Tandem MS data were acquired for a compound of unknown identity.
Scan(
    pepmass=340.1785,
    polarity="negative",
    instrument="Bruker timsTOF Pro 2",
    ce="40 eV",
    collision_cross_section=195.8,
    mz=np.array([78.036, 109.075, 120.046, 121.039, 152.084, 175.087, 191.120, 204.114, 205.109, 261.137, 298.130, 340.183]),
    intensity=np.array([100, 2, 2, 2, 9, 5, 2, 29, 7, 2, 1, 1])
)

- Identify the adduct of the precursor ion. [M-H]-
- What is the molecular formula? C18H23N5O2
- Write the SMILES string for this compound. CC(C)n1cc(C(=O)N2CCC(NC(=O)c3cccnc3)CC2)cn1
